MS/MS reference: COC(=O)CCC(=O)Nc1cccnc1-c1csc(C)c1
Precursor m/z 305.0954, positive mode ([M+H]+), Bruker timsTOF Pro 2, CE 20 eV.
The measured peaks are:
MZ=87.0447|INT=2, MZ=115.0396|INT=20, MZ=191.0643|INT=85, MZ=255.0590|INT=3, MZ=273.0699|INT=41, MZ=305.0962|INT=100
CCS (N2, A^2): 168.6
